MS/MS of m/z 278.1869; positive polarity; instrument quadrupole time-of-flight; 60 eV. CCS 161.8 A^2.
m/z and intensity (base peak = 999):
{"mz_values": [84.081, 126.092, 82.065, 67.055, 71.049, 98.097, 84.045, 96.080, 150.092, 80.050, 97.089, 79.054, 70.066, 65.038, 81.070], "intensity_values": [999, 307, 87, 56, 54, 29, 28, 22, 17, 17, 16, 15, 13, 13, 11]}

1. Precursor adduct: [M+H]+
2. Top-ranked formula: C15H23N3O2
3. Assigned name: 2-(1-hydroxycyclobutyl)-1-{2-[(2-methyl-1H-imidazol-1-yl)methyl]pyrrolidin-1-yl}ethan-1-one
4. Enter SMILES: Cc1nccn1CC1CCCN1C(=O)CC1(O)CCC1
